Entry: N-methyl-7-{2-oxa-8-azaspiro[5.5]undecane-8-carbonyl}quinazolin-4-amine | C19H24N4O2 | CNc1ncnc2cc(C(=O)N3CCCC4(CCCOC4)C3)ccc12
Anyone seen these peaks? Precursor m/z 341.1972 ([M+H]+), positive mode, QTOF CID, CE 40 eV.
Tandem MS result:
- s, above 30% of base peak: 186.067 [C10H8N3O+] 341.199 [C19H25N4O2+]
- m, 5-30%: 131.061 [C8H7N2+] 158.072 [C9H8N3+]
- w, below 5%: 160.087 [C9H10N3+] 188.082 [C10H10N3O+]
